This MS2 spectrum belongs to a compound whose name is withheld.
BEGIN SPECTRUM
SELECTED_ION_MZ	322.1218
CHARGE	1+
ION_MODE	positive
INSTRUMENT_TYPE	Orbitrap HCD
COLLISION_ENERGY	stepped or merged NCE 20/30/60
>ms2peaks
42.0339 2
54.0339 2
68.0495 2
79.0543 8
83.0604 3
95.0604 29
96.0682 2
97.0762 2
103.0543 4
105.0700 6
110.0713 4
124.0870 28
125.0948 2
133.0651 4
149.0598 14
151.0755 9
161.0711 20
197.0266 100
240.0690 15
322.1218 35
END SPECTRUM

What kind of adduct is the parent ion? [M+H]+
Suggest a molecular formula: C15H19N3O3S
Molecular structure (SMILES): CC1Cc2cc(S(=O)(=O)N(C)Cc3cnn(C)c3)ccc2O1
